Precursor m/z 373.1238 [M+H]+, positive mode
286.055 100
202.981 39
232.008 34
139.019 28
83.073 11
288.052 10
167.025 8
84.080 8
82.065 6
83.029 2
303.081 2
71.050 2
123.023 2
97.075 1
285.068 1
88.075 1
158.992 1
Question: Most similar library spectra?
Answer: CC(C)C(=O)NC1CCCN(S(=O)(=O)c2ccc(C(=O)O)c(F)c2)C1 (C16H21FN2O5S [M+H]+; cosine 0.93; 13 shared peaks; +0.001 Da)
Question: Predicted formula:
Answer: C16H21FN2O5S
Question: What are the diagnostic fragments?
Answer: 84.080 = tetrahydropyridinium (piperidine type)
Question: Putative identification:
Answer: 3-fluoro-5-{[3-(2-methylpropanamido)piperidin-1-yl]sulfonyl}benzoic acid
Question: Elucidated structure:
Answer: CC(C)C(=O)NC1CCCN(S(=O)(=O)c2cc(F)cc(C(=O)O)c2)C1
Question: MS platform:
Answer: Bruker timsTOF Pro 2
Question: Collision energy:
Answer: 40 eV
Question: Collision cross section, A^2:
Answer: 186.3
